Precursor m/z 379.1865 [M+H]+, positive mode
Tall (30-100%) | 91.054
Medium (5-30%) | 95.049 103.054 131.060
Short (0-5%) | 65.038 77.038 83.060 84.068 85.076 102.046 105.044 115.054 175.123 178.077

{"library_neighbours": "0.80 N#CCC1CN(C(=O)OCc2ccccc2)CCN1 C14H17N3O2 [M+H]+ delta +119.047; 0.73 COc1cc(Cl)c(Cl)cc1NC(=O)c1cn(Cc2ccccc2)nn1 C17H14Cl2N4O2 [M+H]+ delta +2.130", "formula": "C20H22N6O2", "groups": "tertiary amine; carbamate; benzene ring; piperazine", "name": "Benzyl 4-(phenyl(1H-tetrazol-5-yl)methyl)piperazine-1-carboxylate", "smiles": "c1cccc(C(c2nn[nH]n2)N2CCN(C(=O)OCc3ccccc3)CC2)c1", "instrument": "Orbitrap ID-X", "collision_energy": "NCE 60"}
